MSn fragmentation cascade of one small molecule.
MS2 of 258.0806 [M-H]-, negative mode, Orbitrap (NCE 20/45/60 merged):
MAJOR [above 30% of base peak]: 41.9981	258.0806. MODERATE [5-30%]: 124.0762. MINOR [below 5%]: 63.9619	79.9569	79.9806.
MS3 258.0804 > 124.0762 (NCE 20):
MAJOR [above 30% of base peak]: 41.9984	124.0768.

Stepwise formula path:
C11H16NO4S- -(C4H6O3S)-> C7H10NO-
1. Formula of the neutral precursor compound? C11H17NO4S
2. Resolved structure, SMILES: O=C(NS(=O)(=O)C1CCOC1)C1CC1C1CC1
